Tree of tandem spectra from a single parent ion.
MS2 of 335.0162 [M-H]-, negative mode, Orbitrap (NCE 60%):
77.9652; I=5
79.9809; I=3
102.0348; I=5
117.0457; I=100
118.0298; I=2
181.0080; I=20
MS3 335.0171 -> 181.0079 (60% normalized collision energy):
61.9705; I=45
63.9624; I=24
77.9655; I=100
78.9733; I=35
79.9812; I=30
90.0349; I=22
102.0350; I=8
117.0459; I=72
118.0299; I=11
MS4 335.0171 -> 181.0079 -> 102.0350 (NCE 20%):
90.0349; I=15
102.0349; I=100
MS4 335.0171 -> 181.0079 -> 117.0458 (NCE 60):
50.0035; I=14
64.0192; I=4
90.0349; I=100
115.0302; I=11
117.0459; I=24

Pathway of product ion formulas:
C14H11N2O4S2- -(C7H6O2S)-> C7H5N2O2S- -(HNO2S)-> C7H4N-
Which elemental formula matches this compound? C14H12N2O4S2. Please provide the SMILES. C(#N)c1cccc(S(=O)(=O)NC(CC(=O)O)c2ccsc2)c1.
